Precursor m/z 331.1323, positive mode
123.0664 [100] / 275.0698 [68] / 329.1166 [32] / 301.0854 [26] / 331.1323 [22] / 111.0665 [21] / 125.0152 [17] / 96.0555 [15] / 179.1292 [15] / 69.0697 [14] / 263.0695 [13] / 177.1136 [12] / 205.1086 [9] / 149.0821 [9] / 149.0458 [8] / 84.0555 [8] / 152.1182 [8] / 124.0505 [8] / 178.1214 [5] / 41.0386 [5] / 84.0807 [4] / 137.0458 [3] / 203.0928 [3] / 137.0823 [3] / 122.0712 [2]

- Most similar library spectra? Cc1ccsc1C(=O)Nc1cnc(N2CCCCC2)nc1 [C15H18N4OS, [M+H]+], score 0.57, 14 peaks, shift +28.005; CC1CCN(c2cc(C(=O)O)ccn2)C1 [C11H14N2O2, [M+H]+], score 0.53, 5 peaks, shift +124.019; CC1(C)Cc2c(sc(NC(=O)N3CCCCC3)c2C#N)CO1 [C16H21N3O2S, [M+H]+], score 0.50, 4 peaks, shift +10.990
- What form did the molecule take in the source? [M+H]+
- Formula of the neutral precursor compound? C17H19ClN4O
- Which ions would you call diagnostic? 125.0152 = chlorobenzyl
- Molecular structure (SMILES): O=C(Cc1ccc(Cl)cc1)Nc1cnc(N2CCCCC2)nc1
- Library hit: 2-(4-CHLOROPHENYL)-N-[2-(PIPERIDIN-1-YL)PYRIMIDIN-5-YL]ACETAMIDE
- Instrument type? Orbitrap ID-X
- Which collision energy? NCE 60%
